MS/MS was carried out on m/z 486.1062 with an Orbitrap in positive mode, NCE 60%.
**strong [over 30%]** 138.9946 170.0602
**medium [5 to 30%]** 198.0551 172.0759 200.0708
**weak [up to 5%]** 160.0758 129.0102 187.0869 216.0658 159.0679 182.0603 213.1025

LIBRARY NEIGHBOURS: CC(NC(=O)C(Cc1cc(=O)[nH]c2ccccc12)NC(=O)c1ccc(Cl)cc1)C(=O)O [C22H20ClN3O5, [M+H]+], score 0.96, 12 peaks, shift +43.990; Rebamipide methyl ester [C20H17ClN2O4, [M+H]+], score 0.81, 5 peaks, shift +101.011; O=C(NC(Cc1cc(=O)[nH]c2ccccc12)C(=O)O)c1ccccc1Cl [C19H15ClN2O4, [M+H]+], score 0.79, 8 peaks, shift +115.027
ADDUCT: [M+H]+
FORMULA: C23H20ClN3O7
FRAGMENTS: 198.0551 C12H8NO2+; 170.0602 C11H8NO+; 138.9946 C7H4ClO+
SMILES: O=C(O)CC(NC(=O)C(Cc1cc(=O)[nH]c2ccccc12)NC(=O)c1ccc(Cl)cc1)C(=O)O
